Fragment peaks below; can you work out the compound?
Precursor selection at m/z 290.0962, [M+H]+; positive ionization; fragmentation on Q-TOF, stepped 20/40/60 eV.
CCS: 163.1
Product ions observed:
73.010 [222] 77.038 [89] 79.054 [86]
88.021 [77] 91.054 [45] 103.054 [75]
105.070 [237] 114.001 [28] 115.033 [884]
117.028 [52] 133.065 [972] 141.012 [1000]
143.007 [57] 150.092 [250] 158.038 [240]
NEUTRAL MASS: 289.0885
FRAGMENTS: 158.038 C5H8N3OS+; 150.092 C9H12NO+; 141.012 C5H5N2OS+; 133.065 C9H9O+; 115.033 C4H7N2S+
FORMULA: C14H15N3O2S
RDBE: 9
GROUPS: alcohol, urea, benzene ring, thiazole
SMILES: Cc1cnc(NC(=O)NC2c3ccccc3CC2O)s1
